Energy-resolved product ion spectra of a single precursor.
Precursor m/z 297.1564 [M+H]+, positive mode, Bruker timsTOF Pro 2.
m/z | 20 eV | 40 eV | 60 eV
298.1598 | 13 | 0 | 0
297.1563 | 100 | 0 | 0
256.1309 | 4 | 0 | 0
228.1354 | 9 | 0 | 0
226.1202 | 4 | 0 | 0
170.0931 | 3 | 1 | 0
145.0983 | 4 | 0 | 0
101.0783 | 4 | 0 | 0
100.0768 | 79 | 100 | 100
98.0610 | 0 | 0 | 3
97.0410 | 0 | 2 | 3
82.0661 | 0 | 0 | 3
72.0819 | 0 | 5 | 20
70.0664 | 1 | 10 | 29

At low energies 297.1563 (C13H21N4O4+) dominates the spectrum; 100.0768 (C5H10NO+) does so at high energies.
{"fragments": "100.0768 C5H10NO+; 72.0819 C4H10N+; 70.0664 C4H8N+", "formula": "C13H20N4O4", "smiles": "Cc1noc(COC2CN(C(=O)C3CN(C)CCO3)C2)n1"}
